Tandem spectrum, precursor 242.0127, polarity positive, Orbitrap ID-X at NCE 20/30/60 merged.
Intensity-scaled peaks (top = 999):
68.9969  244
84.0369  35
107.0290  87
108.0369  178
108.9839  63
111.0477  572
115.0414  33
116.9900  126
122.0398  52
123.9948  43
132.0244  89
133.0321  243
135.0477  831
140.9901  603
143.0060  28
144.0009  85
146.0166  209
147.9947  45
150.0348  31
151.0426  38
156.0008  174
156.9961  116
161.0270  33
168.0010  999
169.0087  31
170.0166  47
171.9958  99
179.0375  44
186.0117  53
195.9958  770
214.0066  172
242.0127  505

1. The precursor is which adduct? [M+H]+
2. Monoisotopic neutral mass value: 241.0054
3. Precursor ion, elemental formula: C9H6ClFN3O2+
4. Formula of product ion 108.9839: C6H2Cl+
5. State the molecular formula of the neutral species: C9H5ClFN3O2
6. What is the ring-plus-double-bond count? 8
7. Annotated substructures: carboxylic acid; benzene ring; aryl fluoride; aryl chloride
8. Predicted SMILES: O=C(O)c1cn(-c2cccc(Cl)c2F)nn1
9. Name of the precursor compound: 1-(3-chloro-2-fluorophenyl)-1H-1,2,3-triazole-4-carboxylic acid
